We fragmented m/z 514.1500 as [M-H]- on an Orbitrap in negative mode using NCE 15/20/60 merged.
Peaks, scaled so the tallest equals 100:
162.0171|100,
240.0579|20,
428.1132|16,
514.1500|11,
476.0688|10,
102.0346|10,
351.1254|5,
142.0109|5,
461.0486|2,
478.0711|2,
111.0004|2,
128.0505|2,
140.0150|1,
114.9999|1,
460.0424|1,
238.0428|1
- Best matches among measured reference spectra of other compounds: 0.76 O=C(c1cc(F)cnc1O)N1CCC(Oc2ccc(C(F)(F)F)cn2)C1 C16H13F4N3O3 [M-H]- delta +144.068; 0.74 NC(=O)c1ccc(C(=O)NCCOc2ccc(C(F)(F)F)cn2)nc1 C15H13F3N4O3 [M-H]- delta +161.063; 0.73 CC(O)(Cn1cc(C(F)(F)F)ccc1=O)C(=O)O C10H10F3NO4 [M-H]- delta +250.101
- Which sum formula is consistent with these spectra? C27H25ClF3N3O2
- Assign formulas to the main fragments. 351.1254 C21H20ClN2O-; 162.0171 C6H3F3NO-; 142.0109 C6H2F2NO-; 102.0346 C7H4N-
- Contained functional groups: amide; nitrile; benzene ring; pyridine; trifluoromethyl; aryl chloride
- What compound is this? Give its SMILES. CC(NC(=O)C(C)(C)Oc1ccc(C(F)(F)F)cn1)C(Cc1ccc(Cl)cc1)c1cccc(C#N)c1
